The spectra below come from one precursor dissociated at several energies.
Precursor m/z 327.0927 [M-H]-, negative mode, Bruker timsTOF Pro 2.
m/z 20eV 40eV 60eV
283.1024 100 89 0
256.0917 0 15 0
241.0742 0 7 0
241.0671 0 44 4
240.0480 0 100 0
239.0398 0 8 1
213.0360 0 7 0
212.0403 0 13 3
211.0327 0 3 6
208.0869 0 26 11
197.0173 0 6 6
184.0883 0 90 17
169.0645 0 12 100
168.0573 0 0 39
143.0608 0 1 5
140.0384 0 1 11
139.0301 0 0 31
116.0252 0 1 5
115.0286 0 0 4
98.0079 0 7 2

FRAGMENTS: 283.1024 C15H15N4S-, 184.0883 C11H10N3-, 168.0573 C10H6N3-, 140.0384 C9H4N2-, 139.0301 C9H3N2-
FORMULA: C16H16N4O2S
SMILES: Cc1cnc(C=Cc2cc(C(=O)O)c3cnn(C(C)C)c3n2)s1
